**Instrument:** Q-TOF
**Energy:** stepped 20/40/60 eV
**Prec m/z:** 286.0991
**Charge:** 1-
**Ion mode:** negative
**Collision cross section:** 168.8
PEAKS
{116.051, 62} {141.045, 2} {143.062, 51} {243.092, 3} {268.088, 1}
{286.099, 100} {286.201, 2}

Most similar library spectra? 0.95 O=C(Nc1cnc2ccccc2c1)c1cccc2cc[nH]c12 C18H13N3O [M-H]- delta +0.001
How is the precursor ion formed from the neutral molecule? [M-H]-
Which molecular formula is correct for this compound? C18H13N3O
Looking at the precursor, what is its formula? C18H12N3O-
Annotate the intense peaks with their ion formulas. 143.062 C9H7N2-; 116.051 C8H6N-
Inferred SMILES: O=C(Nc1cnc2ccccc2c1)c1cccc2[nH]ccc12
Name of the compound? N-(quinolin-3-yl)-1H-indole-4-carboxamide
